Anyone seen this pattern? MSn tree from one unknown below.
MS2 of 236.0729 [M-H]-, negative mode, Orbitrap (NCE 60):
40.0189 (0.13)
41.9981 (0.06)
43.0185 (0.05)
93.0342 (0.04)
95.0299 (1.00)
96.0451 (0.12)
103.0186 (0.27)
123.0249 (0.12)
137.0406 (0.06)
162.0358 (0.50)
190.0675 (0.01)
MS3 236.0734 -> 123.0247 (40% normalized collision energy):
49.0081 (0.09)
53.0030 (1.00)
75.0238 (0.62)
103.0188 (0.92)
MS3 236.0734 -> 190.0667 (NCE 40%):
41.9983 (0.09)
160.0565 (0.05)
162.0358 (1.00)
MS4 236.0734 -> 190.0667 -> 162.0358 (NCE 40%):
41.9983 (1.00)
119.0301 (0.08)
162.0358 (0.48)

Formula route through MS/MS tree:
C12H11FNO3- -(C5H7NO2)-> C7H4FO-
C12H11FNO3- -(CH2O2)-> C11H9FNO- -(C2H4)-> C9H5FNO-
formula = C12H12FNO3
smiles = O=C(O)C1CCCN1C(=O)c1ccc(F)cc1
